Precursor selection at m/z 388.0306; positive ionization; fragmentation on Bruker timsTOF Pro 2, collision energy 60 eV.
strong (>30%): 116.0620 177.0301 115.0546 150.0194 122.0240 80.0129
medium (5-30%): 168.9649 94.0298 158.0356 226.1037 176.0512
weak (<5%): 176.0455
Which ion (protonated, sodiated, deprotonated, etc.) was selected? [M+H]+. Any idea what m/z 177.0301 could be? C8H5N2O3+. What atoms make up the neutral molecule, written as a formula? C17H14BrN3O3. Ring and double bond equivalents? 12. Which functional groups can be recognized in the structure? amide; benzene ring; furan; pyrimidine; aryl bromide. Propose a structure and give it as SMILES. Cc1oc2nc[nH]c(=O)c2c1C(=O)NC1CC1c1ccc(Br)cc1.
